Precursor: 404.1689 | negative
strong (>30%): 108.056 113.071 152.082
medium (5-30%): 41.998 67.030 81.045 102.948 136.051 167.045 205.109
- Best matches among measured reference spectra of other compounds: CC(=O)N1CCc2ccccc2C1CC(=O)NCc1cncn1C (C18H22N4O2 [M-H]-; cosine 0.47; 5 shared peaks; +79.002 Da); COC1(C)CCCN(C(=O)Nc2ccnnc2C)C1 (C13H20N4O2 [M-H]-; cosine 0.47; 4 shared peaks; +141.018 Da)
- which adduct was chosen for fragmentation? [M-H]-
- Which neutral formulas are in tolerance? C17H23N7O5 (+0.3 ppm), C18H30ClFN3O2P (+3.3 ppm), C12H23F4N7O4 (+3.5 ppm), C17H26ClF2N5O2 (+4.6 ppm); 50 CHNOPSFCl formulas within 5 ppm
- Which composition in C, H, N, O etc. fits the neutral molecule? C17H23N7O5
- Major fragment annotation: 167.045 C7H7N2O3-; 136.051 C6H6N3O-; 113.071 C5H9N2O-; 108.056 C5H6N3-; 81.045 C4H5N2-; 67.030 C3H3N2-; 41.998 CNO-
- Any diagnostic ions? 41.998 = cyanate
- rdbe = 10
- Class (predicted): Organic acids and derivatives > Carboxylic acids and derivatives > Amino acids, peptides, and analogues
- SMILES: CN1C(=O)CC(C(=O)NC(Cc2cnc[nH]2)C(=O)N2CCCC2C(N)=O)NC1=O
- What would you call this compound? Taltirelin
- Instrument: Orbitrap ID-X
- CE: 60% (normalized)
